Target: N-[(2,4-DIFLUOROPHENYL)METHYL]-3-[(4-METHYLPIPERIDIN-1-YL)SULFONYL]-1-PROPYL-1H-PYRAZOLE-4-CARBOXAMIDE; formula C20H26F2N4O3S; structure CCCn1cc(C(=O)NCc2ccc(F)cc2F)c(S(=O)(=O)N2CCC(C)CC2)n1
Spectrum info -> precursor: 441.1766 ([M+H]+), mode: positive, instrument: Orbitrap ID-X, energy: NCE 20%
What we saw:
97.088=3[C6H11N+] 100.112=3[C6H14N+] 112.076=10 127.035=16[C7H5F2+] 135.044=2 169.043=9 298.122=100[C13H20N3O3S+] 342.072=6[C14H14F2N3O3S+] 398.171=7 441.177=44[C20H27F2N4O3S+]
